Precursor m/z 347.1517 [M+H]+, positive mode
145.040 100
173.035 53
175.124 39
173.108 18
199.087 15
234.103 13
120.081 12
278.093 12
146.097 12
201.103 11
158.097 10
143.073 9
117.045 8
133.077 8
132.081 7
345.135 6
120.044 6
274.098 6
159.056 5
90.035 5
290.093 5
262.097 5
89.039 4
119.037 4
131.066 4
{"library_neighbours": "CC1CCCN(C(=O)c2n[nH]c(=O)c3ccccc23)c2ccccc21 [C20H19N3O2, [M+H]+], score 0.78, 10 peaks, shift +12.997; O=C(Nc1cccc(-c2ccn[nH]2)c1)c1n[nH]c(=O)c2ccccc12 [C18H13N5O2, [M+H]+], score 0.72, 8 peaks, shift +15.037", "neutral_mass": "346.1430", "formula": "C20H18N4O2", "groups": "amide; tertiary amine; benzene ring", "smiles": "O=C(Nc1cccc2c1CN(C1CC1)C2)c1n[nH]c2ccccc2c1=O", "name": "N-(2-cyclopropyl-2,3-dihydro-1H-isoindol-4-yl)-4-oxo-1,4-dihydrocinnoline-3-carboxamide", "instrument": "Bruker timsTOF Pro 2", "collision_energy": "40 eV"}
